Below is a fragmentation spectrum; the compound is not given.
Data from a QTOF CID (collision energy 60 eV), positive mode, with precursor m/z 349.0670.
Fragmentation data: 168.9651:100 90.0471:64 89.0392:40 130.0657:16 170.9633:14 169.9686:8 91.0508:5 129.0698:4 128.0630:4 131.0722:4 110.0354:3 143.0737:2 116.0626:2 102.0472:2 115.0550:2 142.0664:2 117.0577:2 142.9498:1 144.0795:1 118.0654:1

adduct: [M+H]+
fragments: 168.9651 C7H6Br+; 90.0471 C7H6+; 89.0392 C7H5+
formula: C15H17BrN4O
groups: amide, benzene ring, aryl bromide
smiles: Cc1n[nH]nc1C(=O)N(Cc1cccc(Br)c1)CC1CC1
